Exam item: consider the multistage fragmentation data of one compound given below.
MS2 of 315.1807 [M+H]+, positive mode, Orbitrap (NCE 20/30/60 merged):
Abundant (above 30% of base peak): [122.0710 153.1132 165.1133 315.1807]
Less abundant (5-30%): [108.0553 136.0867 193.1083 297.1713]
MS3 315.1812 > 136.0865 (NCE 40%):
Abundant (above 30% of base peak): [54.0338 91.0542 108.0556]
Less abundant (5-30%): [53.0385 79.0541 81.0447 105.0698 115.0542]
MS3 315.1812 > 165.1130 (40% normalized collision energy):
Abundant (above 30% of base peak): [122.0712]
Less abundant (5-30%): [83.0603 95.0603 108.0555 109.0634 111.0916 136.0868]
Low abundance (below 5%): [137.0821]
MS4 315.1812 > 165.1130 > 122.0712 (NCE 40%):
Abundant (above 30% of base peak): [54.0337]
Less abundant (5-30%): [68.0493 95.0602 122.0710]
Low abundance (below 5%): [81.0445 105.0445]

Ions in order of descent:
C17H23N4O2+ -(C10H13NO2)-> C7H10N3+
C17H23N4O2+ -(C9H10O2)-> C8H13N4+ -(C2H5N)-> C6H8N3+
Q: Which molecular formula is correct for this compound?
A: C17H22N4O2
Q: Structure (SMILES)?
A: CCn1ncc(C=NNC(=O)COc2cc(C)cc(C)c2)c1C
